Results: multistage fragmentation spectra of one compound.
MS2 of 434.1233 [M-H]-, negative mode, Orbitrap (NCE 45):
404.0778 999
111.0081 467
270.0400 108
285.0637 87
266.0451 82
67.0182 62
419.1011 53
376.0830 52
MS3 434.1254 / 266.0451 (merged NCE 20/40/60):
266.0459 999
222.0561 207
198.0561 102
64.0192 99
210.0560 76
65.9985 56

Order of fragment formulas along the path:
C24H20NO7-, minus C9H12O3 gives C15H8NO4-
{"formula": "C24H21NO7", "smiles": "COc1cc(-c2c(NC(=O)c3ccco3)oc3c(C)cccc3c2=O)cc(OC)c1OC"}
